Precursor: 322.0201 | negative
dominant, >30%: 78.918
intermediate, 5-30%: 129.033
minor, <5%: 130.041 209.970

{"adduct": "[M-H]-", "formula": "C13H14BrN3O2", "fragments": "130.041 C7H4N3-, 78.918 Br-", "smiles": "O=C(COCC1CC1)Nc1ncc2[nH]ccc2c1Br", "instrument": "Bruker timsTOF Pro 2", "collision_energy": "60 eV", "ccs": "174.8"}
